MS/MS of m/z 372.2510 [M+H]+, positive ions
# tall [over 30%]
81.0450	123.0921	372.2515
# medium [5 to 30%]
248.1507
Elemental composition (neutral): C19H29N7O
Report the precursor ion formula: C19H30N7O+
For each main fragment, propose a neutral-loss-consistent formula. 248.1507 C12H18N5O+; 123.0921 C7H11N2+; 81.0450 C4H5N2+
Output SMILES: CNC(=O)c1nc(C)c(C)c(N2CCC(NCc3cn(C(C)C)cn3)C2)n1
Instrument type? Bruker timsTOF Pro 2
Collision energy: 20/40/60 eV combined
CCS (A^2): 194.7
